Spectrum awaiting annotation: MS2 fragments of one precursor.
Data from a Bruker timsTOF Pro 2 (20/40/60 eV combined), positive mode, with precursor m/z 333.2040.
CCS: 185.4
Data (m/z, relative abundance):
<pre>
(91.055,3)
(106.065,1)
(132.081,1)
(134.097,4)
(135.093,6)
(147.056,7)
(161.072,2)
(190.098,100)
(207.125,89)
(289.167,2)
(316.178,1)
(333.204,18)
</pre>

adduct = [M+H]+
neutral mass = 332.1961
precursor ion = C16H25N6O2+
fragments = 207.125 C10H15N4O+; 190.098 C10H12N3O+; 147.056 C8H7N2O+
formula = C16H24N6O2
rdbe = 8
groups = amide, tertiary amine, piperidine, pyrazole
smiles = CC(C)(C)c1noc(CN2CCCC(c3cc(C(N)=O)[nH]n3)C2)n1
name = 3-{1-[(3-tert-butyl-1,2,4-oxadiazol-5-yl)methyl]piperidin-3-yl}-1H-pyrazole-5-carboxamide
